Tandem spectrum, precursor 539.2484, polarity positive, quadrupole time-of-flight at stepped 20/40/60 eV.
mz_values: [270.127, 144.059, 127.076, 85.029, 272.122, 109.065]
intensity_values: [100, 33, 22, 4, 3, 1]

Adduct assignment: [2M+H]+. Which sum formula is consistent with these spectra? C12H19N3O2S. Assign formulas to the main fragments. 270.127 C12H20N3O2S+; 144.059 C5H10N3S+; 85.029 C4H5O2+. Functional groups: amide. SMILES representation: CC(C)c1nnc(NC(=O)CCC2CCCO2)s1.
